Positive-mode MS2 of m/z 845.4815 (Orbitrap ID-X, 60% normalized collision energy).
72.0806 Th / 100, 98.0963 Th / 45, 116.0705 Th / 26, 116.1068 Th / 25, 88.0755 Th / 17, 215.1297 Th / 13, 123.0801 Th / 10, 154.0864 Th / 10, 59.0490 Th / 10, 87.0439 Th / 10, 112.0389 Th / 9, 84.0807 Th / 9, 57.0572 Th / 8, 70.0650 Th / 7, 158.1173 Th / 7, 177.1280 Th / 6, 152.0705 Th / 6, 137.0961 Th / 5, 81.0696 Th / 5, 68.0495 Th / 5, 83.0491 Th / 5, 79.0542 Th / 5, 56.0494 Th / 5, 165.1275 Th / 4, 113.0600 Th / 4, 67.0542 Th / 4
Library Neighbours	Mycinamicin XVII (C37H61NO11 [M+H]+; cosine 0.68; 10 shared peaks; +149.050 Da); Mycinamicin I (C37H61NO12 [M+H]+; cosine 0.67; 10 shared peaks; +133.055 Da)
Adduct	[M+H]+
Formula	C43H65FN6O10
Fragments	215.1297 C12H15N4+; 154.0864 C8H12NO2+; 123.0801 C8H11O+; 116.1068 C6H14NO+; 116.0705 C5H10NO2+; 98.0963 C6H12N+; 88.0755 C4H10NO+; 72.0806 C4H10N+
Name	Solithromycin
Smiles	CCC1OC(=O)C(C)(F)C(=O)C(C)C(OC2OC(C)CC(N(C)C)C2O)C(C)(OC)CC(C)C(=O)C(C)C2N(CCCCn3cc(-c4cccc(N)c4)nn3)C(=O)OC12C
